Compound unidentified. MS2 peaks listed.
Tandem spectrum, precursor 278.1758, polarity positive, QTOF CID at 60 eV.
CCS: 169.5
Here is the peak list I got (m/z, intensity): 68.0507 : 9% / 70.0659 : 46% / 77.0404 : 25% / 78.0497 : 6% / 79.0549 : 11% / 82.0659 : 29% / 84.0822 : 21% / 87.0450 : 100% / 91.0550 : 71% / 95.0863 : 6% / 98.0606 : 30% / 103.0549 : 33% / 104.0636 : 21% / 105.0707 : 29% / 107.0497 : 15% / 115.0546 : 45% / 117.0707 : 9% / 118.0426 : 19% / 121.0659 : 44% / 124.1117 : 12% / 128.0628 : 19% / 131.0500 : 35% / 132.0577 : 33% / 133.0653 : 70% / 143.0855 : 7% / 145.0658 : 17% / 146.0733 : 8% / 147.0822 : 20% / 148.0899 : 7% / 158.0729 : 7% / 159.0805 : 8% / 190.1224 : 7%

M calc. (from [M+H]+): 278.1758 - 1.0073 = 277.1685 Da
Within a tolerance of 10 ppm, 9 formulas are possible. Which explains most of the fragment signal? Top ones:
C16H23NO3 +2.6 ppm, 96%
C14H20FN5 -6.3 ppm, 73%
C9H20FN7O2 +8.2 ppm, 56%
In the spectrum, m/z 87.0450 is attributed to C4H7O2+ from C16H23NO3, which C14H20FN5 cannot reproduce.
Record: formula C16H23NO3; mass accuracy +2.6 ppm; RDBE 6; chosen by fragment support.
So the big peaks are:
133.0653 C9H9O+, loss of C7H15NO2
115.0546 C9H7+, loss of C7H17NO3
91.0550 C7H7+, loss of C9H17NO3; benzyl/tropylium
87.0450 C4H7O2+, loss of C12H17NO
70.0659 C4H8N+, loss of C12H16O3
The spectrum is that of 4-[4-(4-methoxyphenyl)piperidin-1-yl]butanoic acid, C16H23NO3, SMILES COc1ccc(C2CCN(CCCC(=O)O)CC2)cc1.
